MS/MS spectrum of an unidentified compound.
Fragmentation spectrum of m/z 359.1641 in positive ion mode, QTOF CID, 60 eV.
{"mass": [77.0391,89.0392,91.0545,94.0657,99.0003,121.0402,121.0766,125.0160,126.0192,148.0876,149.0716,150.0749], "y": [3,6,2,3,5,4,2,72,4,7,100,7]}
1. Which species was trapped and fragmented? [M+H]+
2. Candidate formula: C19H23ClN4O
3. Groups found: amide, tertiary amine, benzene ring, piperazine, pyrazole, aryl chloride
4. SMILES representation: O=C(c1[nH]nc2c1CCCC2)N1CCN(Cc2ccccc2Cl)CC1
5. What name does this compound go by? 3-{4-[(2-chlorophenyl)methyl]piperazine-1-carbonyl}-4,5,6,7-tetrahydro-2H-indazole
